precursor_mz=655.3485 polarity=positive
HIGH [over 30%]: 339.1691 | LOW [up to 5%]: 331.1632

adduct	[2M+Na]+
neutral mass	316.1787
formula	C18H24N2O3
precursor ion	C36H48N4NaO6+
fragments	339.1691 C18H24N2NaO3+
instrument	Bruker timsTOF Pro 2
collision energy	40 eV
ccs	257.9
